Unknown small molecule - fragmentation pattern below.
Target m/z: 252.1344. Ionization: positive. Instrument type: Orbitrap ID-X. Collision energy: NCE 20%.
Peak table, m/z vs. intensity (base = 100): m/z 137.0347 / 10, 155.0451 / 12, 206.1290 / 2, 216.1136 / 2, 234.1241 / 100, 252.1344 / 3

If [M+H]+ is correct, the neutral compound is 252.1344 - 1.0073 = 251.1271 Da.
How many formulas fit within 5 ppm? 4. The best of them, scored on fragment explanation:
C12H17N3O3 +0.5 ppm, 98%
C10H19F2N3S +1.4 ppm, 10%
C7H18ClN7O +3.9 ppm, 0%
C9H18FN3O4 -4.0 ppm, 0%
Checked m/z 234.1241 again - fits C12H16N3O2+ under C12H17N3O3, nothing fits under C10H19F2N3S.
Preferred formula C12H17N3O3 -- +0.5 ppm, RDBE 6, strongest fragment support.
Proposed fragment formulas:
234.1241 C12H16N3O2+, loss of water (H2O)
155.0451 C6H7N2O3+, loss of C6H11N
137.0347 C6H5N2O2+, loss of C6H13NO
Possible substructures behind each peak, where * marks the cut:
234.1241 *C(=O)c1cnn(C)c1C(=O)N1CCC(C)CC1
155.0451 *C(=O)c1c(C(=O)O)cnn1C
137.0347 *C(=O)c1cnn(C)c1C(*)=O
Structure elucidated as CC1CCN(C(=O)c2c(C(=O)O)cnn2C)CC1; its formula is C12H17N3O3.
